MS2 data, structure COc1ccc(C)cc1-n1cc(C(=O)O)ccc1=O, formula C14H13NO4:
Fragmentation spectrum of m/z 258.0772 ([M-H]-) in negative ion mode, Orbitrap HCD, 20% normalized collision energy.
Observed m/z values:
mz <- c(93.034, 107.050, 154.066, 171.068, 182.060, 186.055, 186.092, 199.063, 200.071, 214.087, 258.077)
rel <- c(10, 2, 17, 24, 21, 8, 11, 32, 12, 100, 14)
ion <- c(NA, "C7H7O-", "C11H8N-", "C11H9NO-", "C12H8NO-", "C11H8NO2-", "C12H12NO-", "C12H9NO2-", "C12H10NO2-", "C13H12NO2-", "C14H12NO4-")
